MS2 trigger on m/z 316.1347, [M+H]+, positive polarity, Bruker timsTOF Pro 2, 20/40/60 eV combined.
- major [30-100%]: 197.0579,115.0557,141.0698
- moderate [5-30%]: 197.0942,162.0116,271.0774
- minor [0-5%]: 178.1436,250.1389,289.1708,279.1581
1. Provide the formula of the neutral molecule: C18H18FNO3
2. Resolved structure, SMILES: O=C(c1ccc(Oc2ccccc2)cc1)N1CC(F)CC1CO
